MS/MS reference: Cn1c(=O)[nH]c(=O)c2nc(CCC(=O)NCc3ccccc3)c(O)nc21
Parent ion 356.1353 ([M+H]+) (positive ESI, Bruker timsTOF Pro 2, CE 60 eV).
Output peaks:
81.0459 60
91.0552 100
93.0456 6
94.0301 5
95.0620 6
108.0565 41
109.0411 7
122.0725 17
136.0519 27
148.0519 5
150.0670 58
164.0462 82
178.0622 14
193.0726 13
207.0517 25
221.0676 39
